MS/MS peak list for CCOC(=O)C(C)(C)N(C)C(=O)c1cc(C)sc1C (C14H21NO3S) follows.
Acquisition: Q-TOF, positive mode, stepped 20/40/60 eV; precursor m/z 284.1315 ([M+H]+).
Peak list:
[67.054]=4  [70.996]=2  [77.038]=6  [78.046]=3  [111.027]=12  [139.022]=100
